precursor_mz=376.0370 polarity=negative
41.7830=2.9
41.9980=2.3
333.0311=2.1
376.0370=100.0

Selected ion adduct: [M-H]-. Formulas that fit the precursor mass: C17H10F3N3O2S (-0.8 ppm), C19H8FN3O5 (-1.4 ppm), C19H14ClF2NOS (-2.6 ppm), C21H12ClNO4 (-3.2 ppm), C12H13F6N3S2 (-3.3 ppm); 78 CHNOPSFCl formulas within 5 ppm. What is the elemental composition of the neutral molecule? C17H10F3N3O2S. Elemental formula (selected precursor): C17H9F3N3O2S-. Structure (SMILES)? O=c1[nH]c(=O)c2sc3nc(Cc4ccccc4)cc(C(F)(F)F)c3c2[nH]1. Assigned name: 7-benzyl-9-(trifluoromethyl)pyrido[3',2':4,5]thieno[3,2-d]pyrimidine-2,4-diol. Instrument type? Orbitrap ID-X. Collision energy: NCE 20%.
